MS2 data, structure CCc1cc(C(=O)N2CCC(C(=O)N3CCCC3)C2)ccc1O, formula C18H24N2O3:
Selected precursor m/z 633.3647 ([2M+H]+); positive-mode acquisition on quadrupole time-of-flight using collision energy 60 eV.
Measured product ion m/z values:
(84.0808,4.6) "C5H10N+",(140.1072,8.6) "C8H14NO+",(149.0600,92.1) "C9H9O2+",(169.1340,100.0) "C9H17N2O+",(317.1867,4.5) "C18H25N2O3+"
Collision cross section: 253.7
